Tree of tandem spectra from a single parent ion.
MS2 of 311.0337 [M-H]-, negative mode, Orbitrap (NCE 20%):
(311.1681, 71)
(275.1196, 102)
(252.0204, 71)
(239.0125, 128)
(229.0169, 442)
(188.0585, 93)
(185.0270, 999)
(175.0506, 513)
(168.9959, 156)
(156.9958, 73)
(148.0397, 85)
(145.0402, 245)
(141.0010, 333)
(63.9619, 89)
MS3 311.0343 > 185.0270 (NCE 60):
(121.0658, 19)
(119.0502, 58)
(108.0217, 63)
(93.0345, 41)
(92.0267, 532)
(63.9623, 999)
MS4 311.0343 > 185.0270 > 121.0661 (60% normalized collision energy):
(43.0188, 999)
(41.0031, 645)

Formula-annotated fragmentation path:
C12H11N2O6S- -(C4H2N2O3)-> C8H9O3S- -(O2S)-> C8H9O-
Question: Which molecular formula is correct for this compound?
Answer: C12H12N2O6S
Question: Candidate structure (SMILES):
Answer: O=S(=O)(Nc1cnoc1)c1ccc(OCC)c(C(=O)O)c1
Question: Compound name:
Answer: 2-ethoxy-5-[(1,2-oxazol-4-yl)sulfamoyl]benzoic acid
